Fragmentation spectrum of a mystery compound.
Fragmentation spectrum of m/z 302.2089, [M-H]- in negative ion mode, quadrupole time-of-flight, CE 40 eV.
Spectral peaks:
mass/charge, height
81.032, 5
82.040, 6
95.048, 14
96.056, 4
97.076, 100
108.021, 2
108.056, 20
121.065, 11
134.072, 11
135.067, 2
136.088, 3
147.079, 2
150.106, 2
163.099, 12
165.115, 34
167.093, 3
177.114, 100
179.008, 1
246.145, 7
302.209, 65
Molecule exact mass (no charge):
303.2171
Which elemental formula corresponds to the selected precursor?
C15H24N7-
Identify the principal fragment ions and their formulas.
246.145 C11H16N7-; 177.114 C9H13N4-; 165.115 C8H13N4-; 163.099 C8H11N4-; 134.072 C7H8N3-; 121.065 C6H7N3-; 108.056 C5H6N3-; 95.048 C4H5N3-
What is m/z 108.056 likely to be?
C5H6N3-
What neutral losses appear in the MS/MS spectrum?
C4H8 (butene) to 246.145
What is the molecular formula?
C15H25N7
Anyone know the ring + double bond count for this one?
7
Groups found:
tertiary amine; piperidine
Compound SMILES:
Cc1nc(C2CCCCN2Cc2ncnn2CC(C)C)n[nH]1
